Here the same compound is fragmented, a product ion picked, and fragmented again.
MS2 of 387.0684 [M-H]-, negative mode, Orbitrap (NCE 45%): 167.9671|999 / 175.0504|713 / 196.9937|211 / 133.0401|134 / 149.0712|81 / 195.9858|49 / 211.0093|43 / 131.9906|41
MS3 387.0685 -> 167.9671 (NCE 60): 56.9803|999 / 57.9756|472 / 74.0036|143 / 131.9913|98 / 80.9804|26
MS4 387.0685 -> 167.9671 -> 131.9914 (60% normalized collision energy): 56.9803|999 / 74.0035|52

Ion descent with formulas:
C18H16ClN4O2S- -(C11H13N3O2)-> C7H3ClNS- -(ClH)-> C7H2NS-
Formula: C18H17ClN4O2S
Smiles: CC(=O)Nc1ccc(NC(=O)CN(C)c2nc3c(Cl)cccc3s2)cc1
